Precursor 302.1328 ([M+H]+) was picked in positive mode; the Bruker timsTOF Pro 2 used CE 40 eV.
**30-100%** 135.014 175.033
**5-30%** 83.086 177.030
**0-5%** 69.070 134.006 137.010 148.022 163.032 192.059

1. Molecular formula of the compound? C16H19N3OS
2. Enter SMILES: C=C(C)CC(C)C(=O)NCc1nc(-c2ccccn2)cs1
